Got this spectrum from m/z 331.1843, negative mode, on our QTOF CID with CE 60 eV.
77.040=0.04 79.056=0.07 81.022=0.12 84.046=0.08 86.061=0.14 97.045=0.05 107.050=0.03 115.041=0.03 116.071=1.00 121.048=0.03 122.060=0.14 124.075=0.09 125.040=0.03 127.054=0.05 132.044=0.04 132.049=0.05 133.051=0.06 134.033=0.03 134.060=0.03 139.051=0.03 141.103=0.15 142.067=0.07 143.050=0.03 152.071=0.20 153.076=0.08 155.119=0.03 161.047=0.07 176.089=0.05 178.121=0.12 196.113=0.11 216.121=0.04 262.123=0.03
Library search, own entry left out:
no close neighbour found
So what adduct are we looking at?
[M-H]-
Q: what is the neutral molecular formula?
C16H26F2N2O3
Label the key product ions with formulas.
152.071 C8H10NO2-, 141.103 C7H13N2O-, 122.060 C7H8NO-, 116.071 C5H10NO2-, 86.061 C4H8NO-
Which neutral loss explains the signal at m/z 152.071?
C8H15F2NO
Which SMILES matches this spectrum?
C1CN(C(=O)C(NC(=O)C2CCC(F)(F)CC2)C(C)C)CCO1
